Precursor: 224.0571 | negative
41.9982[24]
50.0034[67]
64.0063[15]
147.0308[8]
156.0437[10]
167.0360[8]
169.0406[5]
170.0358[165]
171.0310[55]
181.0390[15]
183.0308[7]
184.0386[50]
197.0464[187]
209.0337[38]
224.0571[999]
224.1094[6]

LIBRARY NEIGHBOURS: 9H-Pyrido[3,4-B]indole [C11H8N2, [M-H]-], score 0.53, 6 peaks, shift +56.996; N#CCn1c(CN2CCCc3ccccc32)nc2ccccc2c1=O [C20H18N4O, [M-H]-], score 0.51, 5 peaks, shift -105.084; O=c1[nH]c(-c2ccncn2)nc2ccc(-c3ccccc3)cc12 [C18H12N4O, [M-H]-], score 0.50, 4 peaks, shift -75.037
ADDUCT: [M-H]-
NEUTRAL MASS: 225.0651
FORMULA: C11H7N5O
DIAGNOSTIC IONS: 41.9982 = cyanate
SMILES: c12ncccc1c(=O)[nH]c1c(C#N)c(C)nn12
NAME: KDM4D-IN-1
INSTRUMENT: Orbitrap ID-X, MSn scans merged into one pseudo-MS2
COLLISION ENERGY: merged NCE 20/40/45/60
